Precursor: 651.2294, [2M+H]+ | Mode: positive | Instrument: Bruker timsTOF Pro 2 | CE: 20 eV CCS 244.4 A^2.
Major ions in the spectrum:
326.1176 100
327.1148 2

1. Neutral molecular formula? C14H19N3O4S
2. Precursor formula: C28H39N6O8S2+
3. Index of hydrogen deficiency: 7
